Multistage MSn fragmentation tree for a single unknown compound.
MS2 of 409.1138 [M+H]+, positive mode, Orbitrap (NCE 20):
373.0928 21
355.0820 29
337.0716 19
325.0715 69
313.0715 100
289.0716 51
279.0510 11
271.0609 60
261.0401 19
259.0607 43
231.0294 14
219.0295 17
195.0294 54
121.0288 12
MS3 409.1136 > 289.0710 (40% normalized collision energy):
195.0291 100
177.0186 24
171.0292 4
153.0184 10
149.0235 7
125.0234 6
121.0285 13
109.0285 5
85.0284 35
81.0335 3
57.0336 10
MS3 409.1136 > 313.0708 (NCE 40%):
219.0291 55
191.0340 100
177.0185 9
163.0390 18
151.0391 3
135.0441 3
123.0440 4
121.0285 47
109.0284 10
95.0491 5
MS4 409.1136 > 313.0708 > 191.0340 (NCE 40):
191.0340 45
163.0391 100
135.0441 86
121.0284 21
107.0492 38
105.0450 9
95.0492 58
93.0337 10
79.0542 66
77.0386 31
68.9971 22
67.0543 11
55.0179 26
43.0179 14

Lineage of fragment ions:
C19H21O10+ -(C4H8O4)-> C15H13O6+
C19H21O10+ -(C2H8O4)-> C17H13O6+ -(C7H6O2)-> C10H7O4+
Provide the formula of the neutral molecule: C19H20O10. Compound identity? Iriflophenone 3-C-glucoside. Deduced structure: O=C(c1ccc(O)cc1)c1c(O)cc(O)c(C2OC(CO)C(O)C(O)C2O)c1O.
